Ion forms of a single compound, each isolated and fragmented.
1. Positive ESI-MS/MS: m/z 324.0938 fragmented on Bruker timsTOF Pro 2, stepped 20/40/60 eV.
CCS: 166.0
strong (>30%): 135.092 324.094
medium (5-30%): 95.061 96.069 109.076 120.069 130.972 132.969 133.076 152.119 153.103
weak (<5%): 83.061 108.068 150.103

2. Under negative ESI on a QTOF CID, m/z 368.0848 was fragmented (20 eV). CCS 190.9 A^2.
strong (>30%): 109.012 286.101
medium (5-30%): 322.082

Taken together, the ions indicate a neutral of 323.0865 from 324.0938 as [M+H]+; 323.0866 from 368.0848 as [M+HCOO]-.
Question: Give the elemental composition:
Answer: C15H18ClN3OS
Question: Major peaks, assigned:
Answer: from the [M+HCOO]- precursor, 286.101 C15H16N3OS-; 109.012 C6H5S-
Question: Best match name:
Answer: 3-(5-chlorothiophen-2-yl)-N-{2-methyl-5H,6H,7H,8H-imidazo[1,2-a]pyridin-6-yl}propanamide
Question: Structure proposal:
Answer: Cc1cn2c(n1)CCC(NC(=O)CCc1ccc(Cl)s1)C2
